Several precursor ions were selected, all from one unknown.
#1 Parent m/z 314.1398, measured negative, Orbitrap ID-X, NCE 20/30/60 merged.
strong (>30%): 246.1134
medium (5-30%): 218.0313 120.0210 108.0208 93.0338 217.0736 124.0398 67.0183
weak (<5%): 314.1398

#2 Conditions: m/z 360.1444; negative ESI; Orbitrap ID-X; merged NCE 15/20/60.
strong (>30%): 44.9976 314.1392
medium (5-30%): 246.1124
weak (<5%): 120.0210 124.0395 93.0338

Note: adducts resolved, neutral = 315.1471 from 314.1398 as [M-H]-; 315.1462 from 360.1444 as [M+HCOO]-.
1. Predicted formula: C18H21NO4
2. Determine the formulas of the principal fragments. from the [M-H]- precursor, 246.1134 C14H16NO3-; 217.0736 C12H11NO3-; 120.0210 C7H4O2-; 108.0208 C6H4O2-; 93.0338 C6H5O-
3. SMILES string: CCOc1ccc(C(=O)NCC(O)(c2ccco2)C2CC2)cc1
